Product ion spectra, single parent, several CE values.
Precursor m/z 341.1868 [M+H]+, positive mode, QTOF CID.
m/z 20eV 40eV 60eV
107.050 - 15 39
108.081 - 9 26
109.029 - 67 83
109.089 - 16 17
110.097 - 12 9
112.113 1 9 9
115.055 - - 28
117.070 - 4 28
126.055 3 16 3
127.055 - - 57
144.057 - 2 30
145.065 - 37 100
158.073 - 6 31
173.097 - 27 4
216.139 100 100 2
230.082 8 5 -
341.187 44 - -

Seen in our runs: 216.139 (C14H18NO+) tops the low-energy scan, 145.065 (C10H9O+) tops the high-energy scan.
1. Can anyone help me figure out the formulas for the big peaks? 216.139 C14H18NO+; 173.097 C12H13O+; 158.073 C11H10O+; 145.065 C10H9O+; 144.057 C10H8O+; 127.055 C10H7+; 126.055 C6H8NO2+; 117.070 C9H9+
2. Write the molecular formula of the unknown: C20H24N2O3
3. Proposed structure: Cc1ccc(C(=O)NC2CC3(CCN(C)CC3)Oc3ccccc32)o1
